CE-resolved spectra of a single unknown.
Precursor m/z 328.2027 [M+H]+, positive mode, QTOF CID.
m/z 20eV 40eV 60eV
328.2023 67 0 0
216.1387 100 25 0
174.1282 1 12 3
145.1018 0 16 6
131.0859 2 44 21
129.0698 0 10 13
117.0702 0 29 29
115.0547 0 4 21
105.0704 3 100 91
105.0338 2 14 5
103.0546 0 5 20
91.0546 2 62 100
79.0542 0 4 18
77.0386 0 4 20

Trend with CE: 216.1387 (C14H18NO+) dominant early, 91.0546 (C7H7+) dominant late.
Q: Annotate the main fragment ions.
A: 216.1387 C14H18NO+; 174.1282 C12H16N+; 145.1018 C11H13+; 131.0859 C10H11+; 129.0698 C10H9+; 117.0702 C9H9+; 115.0547 C9H7+; 105.0704 C8H9+
Q: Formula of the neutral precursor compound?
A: C19H25N3O2
Q: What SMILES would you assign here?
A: Cc1noc(C)c1NC(=O)N1CCCC(C)(c2ccccc2)CC1
